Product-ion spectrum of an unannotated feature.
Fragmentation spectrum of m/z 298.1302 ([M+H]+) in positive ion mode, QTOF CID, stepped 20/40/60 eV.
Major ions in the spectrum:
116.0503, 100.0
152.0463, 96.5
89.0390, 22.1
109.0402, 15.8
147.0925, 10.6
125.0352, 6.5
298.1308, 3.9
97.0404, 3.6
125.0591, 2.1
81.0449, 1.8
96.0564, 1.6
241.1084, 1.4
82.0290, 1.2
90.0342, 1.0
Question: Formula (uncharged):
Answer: C15H15N5O2
Question: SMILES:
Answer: CN(Cc1ccc(C#N)cc1)C(=O)Nc1nccn(C)c1=O
